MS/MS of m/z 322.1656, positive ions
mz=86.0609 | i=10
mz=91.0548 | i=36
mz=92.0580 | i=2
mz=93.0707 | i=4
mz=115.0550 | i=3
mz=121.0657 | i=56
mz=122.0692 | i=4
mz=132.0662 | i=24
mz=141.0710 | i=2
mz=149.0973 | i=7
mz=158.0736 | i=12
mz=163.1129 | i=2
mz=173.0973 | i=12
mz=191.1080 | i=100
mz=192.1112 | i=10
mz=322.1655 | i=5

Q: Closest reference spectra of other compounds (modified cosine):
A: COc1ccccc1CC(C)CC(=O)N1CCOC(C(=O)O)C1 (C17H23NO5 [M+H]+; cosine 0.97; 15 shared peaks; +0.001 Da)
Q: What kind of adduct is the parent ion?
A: [M+H]+
Q: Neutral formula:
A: C17H23NO5
Q: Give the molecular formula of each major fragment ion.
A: 191.1080 C12H15O2+; 121.0657 C8H9O+; 91.0548 C7H7+
Q: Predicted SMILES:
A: COc1ccccc1CC(C)CC(=O)N1CCOCC1C(=O)O
Q: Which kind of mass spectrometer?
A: Bruker timsTOF Pro 2
Q: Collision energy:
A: 20/40/60 eV combined
Q: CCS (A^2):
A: 173.3
